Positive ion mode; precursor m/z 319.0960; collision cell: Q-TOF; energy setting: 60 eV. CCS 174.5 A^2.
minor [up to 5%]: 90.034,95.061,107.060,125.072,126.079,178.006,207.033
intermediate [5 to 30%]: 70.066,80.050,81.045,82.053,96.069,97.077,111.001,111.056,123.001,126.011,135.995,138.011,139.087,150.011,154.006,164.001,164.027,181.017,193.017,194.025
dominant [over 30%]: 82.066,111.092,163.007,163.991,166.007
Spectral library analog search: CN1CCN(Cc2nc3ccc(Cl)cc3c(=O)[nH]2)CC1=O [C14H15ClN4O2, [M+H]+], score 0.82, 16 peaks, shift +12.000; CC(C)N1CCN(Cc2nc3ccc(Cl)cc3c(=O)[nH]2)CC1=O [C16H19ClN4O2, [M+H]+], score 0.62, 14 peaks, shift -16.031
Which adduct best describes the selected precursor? [M+H]+
Uncharged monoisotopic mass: 318.0884
Which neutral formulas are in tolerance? C18H16F2OS (-0.8 ppm), C15H15ClN4O2 (+1.2 ppm), C11H21Cl2FN2O3 (-8.2 ppm); 76 CHNOPSFCl formulas within 10 ppm
Formula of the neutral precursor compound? C15H15ClN4O2
Precursor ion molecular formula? C15H16ClN4O2+
Detected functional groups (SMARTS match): lactam, tertiary amine, benzene ring, piperazine, pyrimidine, aryl chloride
Write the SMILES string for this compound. O=C1CN(Cc2nc3ccc(Cl)cc3c(=O)[nH]2)CC2(CC2)N1
